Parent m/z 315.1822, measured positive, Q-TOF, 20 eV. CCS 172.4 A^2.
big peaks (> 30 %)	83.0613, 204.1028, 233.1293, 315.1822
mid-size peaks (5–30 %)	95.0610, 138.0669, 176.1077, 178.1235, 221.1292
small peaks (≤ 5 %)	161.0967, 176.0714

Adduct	[M+H]+
Neutral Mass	314.1743
Fragments	233.1293 C13H17N2O2+; 204.1028 C12H14NO2+; 83.0613 C4H7N2+
Formula	C17H22N4O2
Smiles	Cc1n[nH]cc1CNC(=O)N1CCC(c2ccc(O)cc2)CC1
